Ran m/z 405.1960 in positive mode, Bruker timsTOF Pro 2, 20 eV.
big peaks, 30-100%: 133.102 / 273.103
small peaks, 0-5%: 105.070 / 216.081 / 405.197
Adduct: [M+H]+
State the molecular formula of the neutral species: C20H28N4O3S
Structural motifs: amide; sulfone; secondary amine; benzene ring; pyrazole
Suggested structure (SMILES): Cc1cccc(C(C)(C)NCC(=O)Nc2cc(C)nn2C2CCS(=O)(=O)C2)c1
